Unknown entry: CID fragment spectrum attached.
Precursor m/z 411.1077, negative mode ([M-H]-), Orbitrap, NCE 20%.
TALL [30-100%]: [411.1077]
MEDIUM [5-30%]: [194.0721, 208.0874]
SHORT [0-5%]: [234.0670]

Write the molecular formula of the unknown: C21H15F3N4O2. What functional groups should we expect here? amide, benzene ring, pyridine, imidazole, trifluoromethyl. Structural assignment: O=C(Cn1c(-c2ccccn2)nc2ccccc21)Nc1ccc(OC(F)(F)F)cc1.
